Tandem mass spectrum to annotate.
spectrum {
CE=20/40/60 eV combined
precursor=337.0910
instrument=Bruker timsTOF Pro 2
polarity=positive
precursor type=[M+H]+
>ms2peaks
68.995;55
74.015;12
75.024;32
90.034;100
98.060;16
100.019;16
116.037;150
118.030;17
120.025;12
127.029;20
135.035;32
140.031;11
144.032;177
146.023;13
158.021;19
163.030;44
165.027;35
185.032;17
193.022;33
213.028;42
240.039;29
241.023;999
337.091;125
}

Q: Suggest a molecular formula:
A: C15H11F3N4O2
Q: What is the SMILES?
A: FC(F)(F)c1nc(-c2ccc(-c3nc(CC4CC4)no3)cc2)no1
